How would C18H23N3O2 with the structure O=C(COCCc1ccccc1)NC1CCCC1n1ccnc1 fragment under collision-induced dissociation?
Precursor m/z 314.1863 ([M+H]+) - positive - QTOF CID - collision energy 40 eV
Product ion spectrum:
Dominant: m/z 105.070 [C8H9+]
Intermediate: m/z 96.081 [C6H10N+], 84.081 [C5H10N+], 69.045 [C3H5N2+]
Minor: m/z 103.055 [C8H7+], 79.055 [C6H7+], 77.039 [C6H5+]
Collision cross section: 168.7
